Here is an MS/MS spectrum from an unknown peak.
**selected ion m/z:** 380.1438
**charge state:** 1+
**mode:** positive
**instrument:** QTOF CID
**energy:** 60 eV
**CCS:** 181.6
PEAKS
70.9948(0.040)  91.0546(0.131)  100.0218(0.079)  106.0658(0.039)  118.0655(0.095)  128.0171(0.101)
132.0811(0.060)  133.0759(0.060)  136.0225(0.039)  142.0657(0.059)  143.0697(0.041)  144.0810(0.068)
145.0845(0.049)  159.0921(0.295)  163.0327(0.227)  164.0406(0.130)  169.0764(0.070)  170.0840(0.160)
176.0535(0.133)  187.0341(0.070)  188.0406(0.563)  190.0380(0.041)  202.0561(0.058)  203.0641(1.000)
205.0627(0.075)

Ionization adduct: [M+H]+
State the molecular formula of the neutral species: C21H21N3O2S
Any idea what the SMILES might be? CC(=O)N(c1ccc(C)cc1)c1nc(CN2CCOc3ccccc32)cs1
